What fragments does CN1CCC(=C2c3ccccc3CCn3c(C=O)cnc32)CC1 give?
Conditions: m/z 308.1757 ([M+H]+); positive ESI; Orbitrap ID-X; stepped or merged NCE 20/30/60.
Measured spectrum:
mass/charge	intensity	assignment
44.049	18.3	C2H6N+
141.070	3.2	C11H9+
154.078	3.6	C12H10+
221.108	3.4	C15H13N2+
234.079	5.2	C15H10N2O+
235.087	8.1	C15H11N2O+
249.102	14.5	C16H13N2O+
250.110	13.9	C16H14N2O+
260.094	4.6	C17H12N2O+
261.102	17.6	C17H13N2O+
262.110	5.3	C17H14N2O+
263.118	3.8	C17H15N2O+
265.133	100.0	C17H17N2O+
275.118	6.2	C18H15N2O+
277.134	69.2	C18H17N2O+
308.176	42.6	C19H22N3O+
